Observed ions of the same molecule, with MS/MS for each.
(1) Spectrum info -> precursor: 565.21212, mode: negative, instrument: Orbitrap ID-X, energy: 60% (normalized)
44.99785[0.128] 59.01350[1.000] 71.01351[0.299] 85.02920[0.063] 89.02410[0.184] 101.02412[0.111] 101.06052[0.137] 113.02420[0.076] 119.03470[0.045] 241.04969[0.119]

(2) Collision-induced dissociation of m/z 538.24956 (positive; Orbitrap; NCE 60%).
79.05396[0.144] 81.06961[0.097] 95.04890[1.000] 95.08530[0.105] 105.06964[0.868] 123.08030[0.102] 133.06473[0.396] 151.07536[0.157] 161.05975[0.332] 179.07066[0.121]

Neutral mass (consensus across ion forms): 520.2139 from 565.21212 as [M+HCOO]-, 520.2157 from 538.24956 as [M+NH4]+
1. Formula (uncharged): C23H36O13
2. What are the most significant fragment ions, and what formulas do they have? from the [M+HCOO]- precursor, 101.06052 C5H9O2-, 89.02410 C3H5O3-, 71.01351 C3H3O2-, 59.01350 C2H3O2-, 44.99785 CHO2-
3. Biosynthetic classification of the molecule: Terpenoids; Monoterpenoids
4. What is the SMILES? CC(=O)OCC1(O)C(O)CC2C(COC3OC(CO)C(O)C(O)C3O)=COC(OC(=O)CC(C)C)C21
